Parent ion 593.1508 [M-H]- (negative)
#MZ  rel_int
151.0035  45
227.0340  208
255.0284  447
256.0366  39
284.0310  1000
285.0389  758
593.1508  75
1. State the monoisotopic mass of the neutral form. 594.1585
2. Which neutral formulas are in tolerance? C22H37Cl2FN2O9S (0.0 ppm), C27H30O15 (-0.7 ppm), C18H35ClF4N4O7S2 (+1.5 ppm), C29H36ClO7PS (-4.6 ppm), C32H24ClF5N4 (-4.9 ppm); 455 CHNOPSFCl formulas within 5 ppm
3. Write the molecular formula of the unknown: C27H30O15
4. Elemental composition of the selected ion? C27H29O15-
5. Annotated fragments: 285.0389 C15H9O6-; 284.0310 C15H8O6-; 255.0284 C14H7O5-
6. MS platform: Orbitrap ID-X
7. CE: NCE 20/45/60 merged
